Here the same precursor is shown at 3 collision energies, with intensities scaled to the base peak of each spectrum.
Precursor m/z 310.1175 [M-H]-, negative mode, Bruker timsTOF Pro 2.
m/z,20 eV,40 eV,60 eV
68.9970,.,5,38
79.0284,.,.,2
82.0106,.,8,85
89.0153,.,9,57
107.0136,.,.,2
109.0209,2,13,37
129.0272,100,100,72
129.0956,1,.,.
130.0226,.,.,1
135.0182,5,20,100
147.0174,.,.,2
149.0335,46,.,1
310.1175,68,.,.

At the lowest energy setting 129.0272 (C5H3F2N2-) is the base peak; at the highest, 135.0182 (C4H2F3N2-) is.
Determine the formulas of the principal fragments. 149.0335 C5H4F3N2-; 135.0182 C4H2F3N2-; 129.0272 C5H3F2N2-; 109.0209 C5H2FN2-; 68.9970 CF3-. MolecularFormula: C15H16F3N3O. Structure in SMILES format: CC(CNC(=O)Cn1ccc(C(F)(F)F)n1)c1ccccc1.
